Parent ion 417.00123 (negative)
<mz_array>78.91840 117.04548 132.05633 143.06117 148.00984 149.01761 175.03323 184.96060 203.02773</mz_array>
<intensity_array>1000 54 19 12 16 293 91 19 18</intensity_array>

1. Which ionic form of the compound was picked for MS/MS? [M-H]-
2. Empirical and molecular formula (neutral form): C17H15BrN4O2S
3. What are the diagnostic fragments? 78.91840 = bromide
4. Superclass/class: Organoheterocyclic compounds / Benzimidazoles
5. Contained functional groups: amide, phenol, thioether, benzene ring, imidazole, aryl bromide
6. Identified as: KH7
7. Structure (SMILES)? CC(Sc1nc2ccccc2[nH]1)C(=O)NN=Cc1cc(Br)ccc1O
8. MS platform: Orbitrap ID-X
9. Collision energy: NCE 60%
